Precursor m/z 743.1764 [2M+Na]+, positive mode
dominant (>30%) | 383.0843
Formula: C18H17FN2O3S
Rdbe: 11
Instrument: Bruker timsTOF Pro 2
Collision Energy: 20 eV
Ccs: 263.4
